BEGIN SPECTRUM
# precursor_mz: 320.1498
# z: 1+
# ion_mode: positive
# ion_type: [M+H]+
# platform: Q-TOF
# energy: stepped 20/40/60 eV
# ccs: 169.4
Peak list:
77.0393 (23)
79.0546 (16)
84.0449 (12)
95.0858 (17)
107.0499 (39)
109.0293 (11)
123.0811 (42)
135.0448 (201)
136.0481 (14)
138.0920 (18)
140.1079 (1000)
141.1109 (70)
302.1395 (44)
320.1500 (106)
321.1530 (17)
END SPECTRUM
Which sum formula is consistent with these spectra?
C17H21NO5
Inferred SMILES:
O=C(O)CCC1CCCCN1C(=O)C1COc2ccccc2O1
